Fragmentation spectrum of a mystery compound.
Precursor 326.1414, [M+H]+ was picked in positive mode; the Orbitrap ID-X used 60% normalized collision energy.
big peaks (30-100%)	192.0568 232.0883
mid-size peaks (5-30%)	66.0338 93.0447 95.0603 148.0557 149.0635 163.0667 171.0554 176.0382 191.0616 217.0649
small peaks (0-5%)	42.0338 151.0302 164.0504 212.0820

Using [M+H]+, the arithmetic 326.1414 - 1.0073 gives 325.1341 Da for M.
Got 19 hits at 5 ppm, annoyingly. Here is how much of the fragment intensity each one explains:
C9H18ClF2N9 -0.2 ppm, 86%
C17H16FN5O +0.7 ppm, 100%
C14H17F2N5O2 -2.8 ppm, 98%
C15H21FN3O2P -4.4 ppm, 98%
The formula C17H16FN5O best accounts for the observed fragments, at +0.7 ppm and RDBE 12.
Which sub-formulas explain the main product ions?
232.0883 C12H11FN3O+, loss of C5H6N2
212.0820 C12H10N3O+, loss of C5H7FN2
95.0603 C5H7N2+, loss of C12H10FN3O
93.0447 C5H5N2+, loss of C12H12FN3O
66.0338 C4H4N+, loss of C13H13FN4O
Product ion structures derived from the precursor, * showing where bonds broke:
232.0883 *C(=O)Nc1ccc(-n2nc(C)cc2C)c(F)c1
95.0603 *n1nc(C)cc1C
93.0447 *c1cc(C)ncn1
Hence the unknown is Cc1cc(C(=O)Nc2ccc(-n3nc(C)cc3C)c(F)c2)ncn1, corresponding to C17H16FN5O.
